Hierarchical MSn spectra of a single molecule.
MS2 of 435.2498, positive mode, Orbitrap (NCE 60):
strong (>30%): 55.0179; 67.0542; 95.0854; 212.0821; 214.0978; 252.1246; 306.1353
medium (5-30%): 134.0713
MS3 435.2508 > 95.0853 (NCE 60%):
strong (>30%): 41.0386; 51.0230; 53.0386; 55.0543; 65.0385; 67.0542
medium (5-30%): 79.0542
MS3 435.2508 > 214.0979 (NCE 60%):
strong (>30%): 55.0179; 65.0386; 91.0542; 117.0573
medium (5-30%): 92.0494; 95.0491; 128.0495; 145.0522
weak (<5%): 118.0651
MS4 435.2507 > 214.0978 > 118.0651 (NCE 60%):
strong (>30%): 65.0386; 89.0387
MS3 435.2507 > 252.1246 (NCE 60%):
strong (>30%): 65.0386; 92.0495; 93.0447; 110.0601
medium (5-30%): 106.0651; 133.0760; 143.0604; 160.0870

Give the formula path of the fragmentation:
C24H31N6O2+ -(C17H20N6O2)-> C7H11+
C24H31N6O2+ -(C12H19N3O)-> C12H12N3O+ -(C4H4N2O)-> C8H8N+
C24H31N6O2+ -(C10H17NO2)-> C14H14N5+
Adduct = [M+H]+
Formula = C24H30N6O2
Smiles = C(C)c1cnn2c(Nc3cccc(NC(=O)C=C)c3)cc(N3CCCCC3CCO)nc12
Name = CDK12-IN-E9
